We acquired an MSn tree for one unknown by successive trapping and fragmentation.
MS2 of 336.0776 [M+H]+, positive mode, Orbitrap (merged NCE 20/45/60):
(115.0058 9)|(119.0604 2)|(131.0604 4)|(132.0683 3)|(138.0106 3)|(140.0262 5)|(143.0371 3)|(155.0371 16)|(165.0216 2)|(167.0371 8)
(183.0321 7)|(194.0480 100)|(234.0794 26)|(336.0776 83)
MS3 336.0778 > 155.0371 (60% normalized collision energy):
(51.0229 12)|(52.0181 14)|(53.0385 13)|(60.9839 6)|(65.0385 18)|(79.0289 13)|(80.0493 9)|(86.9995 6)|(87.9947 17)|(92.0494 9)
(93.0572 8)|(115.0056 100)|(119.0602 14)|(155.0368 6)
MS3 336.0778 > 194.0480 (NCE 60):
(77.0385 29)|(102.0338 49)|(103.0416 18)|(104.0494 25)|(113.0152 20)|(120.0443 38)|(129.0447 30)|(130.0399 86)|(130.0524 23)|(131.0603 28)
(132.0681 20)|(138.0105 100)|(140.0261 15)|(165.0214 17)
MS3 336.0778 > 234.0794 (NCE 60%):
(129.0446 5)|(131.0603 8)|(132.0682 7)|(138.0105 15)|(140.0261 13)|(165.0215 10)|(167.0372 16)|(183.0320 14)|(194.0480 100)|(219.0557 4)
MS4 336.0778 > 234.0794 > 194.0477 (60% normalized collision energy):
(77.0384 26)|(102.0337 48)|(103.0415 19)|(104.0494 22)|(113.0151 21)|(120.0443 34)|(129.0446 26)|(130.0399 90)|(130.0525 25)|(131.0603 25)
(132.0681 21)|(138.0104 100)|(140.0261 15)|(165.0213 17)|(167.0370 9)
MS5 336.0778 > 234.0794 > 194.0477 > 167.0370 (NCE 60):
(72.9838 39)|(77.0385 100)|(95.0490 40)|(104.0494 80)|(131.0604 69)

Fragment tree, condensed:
C15H16Cl2N5+ -(C8H8ClN3)-> C7H8ClN2+
C15H16Cl2N5+ -(C6H7ClN2)-> C9H9ClN3+
C15H16Cl2N5+ -(C3H3ClN2)-> C12H13ClN3+ -(C3H4)-> C9H9ClN3+ -(CHN)-> C8H8ClN2+
Neutral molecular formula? C15H15Cl2N5
Proposed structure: Cc1nc(N2CC(Cn3cc(Cl)cn3)C2)c(C#N)c(C)c1Cl
